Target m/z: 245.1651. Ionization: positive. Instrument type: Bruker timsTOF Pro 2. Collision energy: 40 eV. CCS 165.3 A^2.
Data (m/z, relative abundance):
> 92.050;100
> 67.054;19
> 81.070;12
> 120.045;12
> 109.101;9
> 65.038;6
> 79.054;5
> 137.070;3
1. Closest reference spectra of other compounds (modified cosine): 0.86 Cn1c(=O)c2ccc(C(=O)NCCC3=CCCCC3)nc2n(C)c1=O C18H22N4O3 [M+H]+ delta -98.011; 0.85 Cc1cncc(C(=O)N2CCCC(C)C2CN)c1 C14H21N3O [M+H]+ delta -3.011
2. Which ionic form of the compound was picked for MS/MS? [M+H-H2O]+
3. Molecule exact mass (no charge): 262.1681
4. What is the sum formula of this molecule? C15H22N2O2
5. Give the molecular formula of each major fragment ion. 120.045 C7H6NO+, 109.101 C8H13+, 92.050 C6H6N+, 81.070 C6H9+, 67.054 C5H7+
6. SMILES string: Cc1cccc(C(=O)NCC2(O)CCCCCC2)n1
